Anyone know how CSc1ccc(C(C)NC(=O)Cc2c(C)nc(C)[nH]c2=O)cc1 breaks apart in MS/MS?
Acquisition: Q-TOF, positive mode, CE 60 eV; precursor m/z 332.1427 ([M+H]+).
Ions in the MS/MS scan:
77.039, 7.8 <C6H5+>
78.047, 7.6 <C6H6+>
91.055, 14.4 <C7H7+>
96.045, 20.9
103.055, 29.8 <C8H7+>
104.062, 59.3 <C8H8+>
134.019, 2.8 <C8H6S+>
135.027, 66.7 <C8H7S+>
136.035, 100.0 <C8H8S+>
137.072, 4.8 <C7H9N2O+>
151.058, 22.9 <C9H11S+>
165.067, 2.0 <C8H9N2O2+>
CCS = 184.6
